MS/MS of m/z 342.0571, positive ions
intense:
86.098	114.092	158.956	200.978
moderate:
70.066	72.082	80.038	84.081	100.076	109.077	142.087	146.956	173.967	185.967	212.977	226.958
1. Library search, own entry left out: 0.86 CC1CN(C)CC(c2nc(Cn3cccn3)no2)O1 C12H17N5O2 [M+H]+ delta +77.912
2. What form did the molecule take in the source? [M+H]+
3. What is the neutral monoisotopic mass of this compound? 341.0487
4. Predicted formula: C12H16BrN5O2
5. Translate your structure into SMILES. CC1CN(C)CC(c2nc(Cn3cc(Br)cn3)no2)O1
6. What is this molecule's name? (2R,6R)-2-{3-[(4-bromo-1H-pyrazol-1-yl)methyl]-1,2,4-oxadiazol-5-yl}-4,6-dimethylmorpholine
7. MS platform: Bruker timsTOF Pro 2
8. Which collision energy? 40 eV
9. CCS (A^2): 179.3
